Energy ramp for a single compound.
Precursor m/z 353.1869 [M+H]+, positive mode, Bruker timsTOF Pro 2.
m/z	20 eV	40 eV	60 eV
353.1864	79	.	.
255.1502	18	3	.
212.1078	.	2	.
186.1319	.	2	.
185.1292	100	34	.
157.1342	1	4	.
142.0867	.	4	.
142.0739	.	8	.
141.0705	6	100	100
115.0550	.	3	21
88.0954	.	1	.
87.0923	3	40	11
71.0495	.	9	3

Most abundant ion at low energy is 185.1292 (C9H17N2O2+); at high energy it is 141.0705 (C11H9+).
Question: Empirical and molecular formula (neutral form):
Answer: C21H24N2O3
Question: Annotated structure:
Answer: O=C(Cc1cccc2ccccc12)N1CCN(C(=O)C2CCCO2)CC1
